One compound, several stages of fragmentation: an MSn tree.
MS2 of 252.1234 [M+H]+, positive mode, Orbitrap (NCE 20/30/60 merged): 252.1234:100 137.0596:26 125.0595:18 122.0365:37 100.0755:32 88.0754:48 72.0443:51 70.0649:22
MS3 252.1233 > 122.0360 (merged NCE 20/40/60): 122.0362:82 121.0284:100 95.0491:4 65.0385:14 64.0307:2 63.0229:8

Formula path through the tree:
C13H18NO4+ -(C6H12NO2)-> C7H6O2+
- Formula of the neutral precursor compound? C13H17NO4
- Suggested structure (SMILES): COc1ccccc1OCC(=O)N1CC(C)(O)C1
